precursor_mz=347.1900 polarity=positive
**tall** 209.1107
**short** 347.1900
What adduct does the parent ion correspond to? [M+H]+
What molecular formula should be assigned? C18H26N4OS
What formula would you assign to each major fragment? 209.1107 C11H17N2S+
Give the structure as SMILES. C(Oc1nc(C)nc(C)c1C)C1CCN(Cc2csc(C)n2)CC1
Which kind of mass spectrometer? Orbitrap ID-X
CE: NCE 15%
